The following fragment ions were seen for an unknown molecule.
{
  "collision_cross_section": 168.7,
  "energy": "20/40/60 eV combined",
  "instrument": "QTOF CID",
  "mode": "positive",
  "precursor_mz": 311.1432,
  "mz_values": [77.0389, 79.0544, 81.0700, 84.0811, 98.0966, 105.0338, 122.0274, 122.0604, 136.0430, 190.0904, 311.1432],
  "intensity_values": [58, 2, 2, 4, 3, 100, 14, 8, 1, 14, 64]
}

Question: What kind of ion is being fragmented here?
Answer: [M+H]+
Question: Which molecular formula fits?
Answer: C15H22N2O3S
Question: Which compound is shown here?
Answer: N-{[1-(ethanesulfonyl)piperidin-2-yl]methyl}benzamide
Question: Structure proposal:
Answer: CCS(=O)(=O)N1CCCCC1CNC(=O)c1ccccc1
